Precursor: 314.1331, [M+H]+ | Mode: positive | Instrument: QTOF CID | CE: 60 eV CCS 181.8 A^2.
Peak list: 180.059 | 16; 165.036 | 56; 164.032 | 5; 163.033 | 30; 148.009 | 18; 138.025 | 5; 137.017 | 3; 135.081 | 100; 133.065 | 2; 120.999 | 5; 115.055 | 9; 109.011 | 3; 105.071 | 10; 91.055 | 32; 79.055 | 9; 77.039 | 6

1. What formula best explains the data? C17H19N3OS
2. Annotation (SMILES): CCc1cc2c(NCc3cc(C)c(O)c(C)c3)ncnc2s1
